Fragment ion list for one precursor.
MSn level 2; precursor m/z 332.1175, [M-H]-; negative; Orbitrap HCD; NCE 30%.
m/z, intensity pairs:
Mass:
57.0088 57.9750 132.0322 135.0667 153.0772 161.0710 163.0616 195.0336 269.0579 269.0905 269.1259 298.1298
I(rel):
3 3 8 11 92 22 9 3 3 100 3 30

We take [M-H]-, so the intact neutral weighs 332.1175 + 1.0073 = 333.1248 Da.
Candidate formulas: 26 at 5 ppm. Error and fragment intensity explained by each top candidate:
C12H17F2N5O4 -0.3 ppm, 86%
C10H19F4N5OS +0.4 ppm, 73%
C15H16FN5O3 +3.2 ppm, 86%
C15H19N5O2S -3.5 ppm, 99%
C12H21Cl2N7 +3.7 ppm, 84%
Under C15H19N5O2S, m/z 57.9750 reads as CNS-; under C12H17F2N5O4 it has no valid formula.
Formula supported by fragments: C15H19N5O2S, -3.5 ppm, RDBE 9.
Assign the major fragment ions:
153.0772 C6H9N4O-, loss of C9H9NOS
135.0667 C6H7N4-, loss of C9H11NO2S
57.9750 CNS-, loss of C14H18N4O2
57.0088 CHN2O-, loss of C14H17N3OS
Substructures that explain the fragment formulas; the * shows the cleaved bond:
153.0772 *NNC(=O)c1cc(C)n(C)n1
57.0088 *NNC(*)=O
Pretty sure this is Cn1nc(C(=O)NNC(=S)Nc2ccc(OCC)cc2)cc1C - formula checks out as C15H19N5O2S.
